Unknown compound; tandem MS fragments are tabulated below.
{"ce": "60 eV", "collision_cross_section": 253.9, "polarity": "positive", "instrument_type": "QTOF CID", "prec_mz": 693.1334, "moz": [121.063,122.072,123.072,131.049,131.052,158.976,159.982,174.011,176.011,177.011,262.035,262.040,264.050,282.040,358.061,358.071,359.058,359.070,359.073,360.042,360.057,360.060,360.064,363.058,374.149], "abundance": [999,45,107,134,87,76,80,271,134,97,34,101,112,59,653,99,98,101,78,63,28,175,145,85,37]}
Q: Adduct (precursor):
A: [2M+Na]+
Q: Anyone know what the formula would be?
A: C17H15ClFNO3
Q: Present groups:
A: ester; amide; methoxy; benzene ring; aryl fluoride; aryl chloride
Q: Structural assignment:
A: C(=O)(NC(CC(=O)OC)c1ccccc1)c1cc(Cl)ccc1F
Q: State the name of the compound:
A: methyl 3-[(5-chloro-2-fluorophenyl)formamido]-3-phenylpropanoate
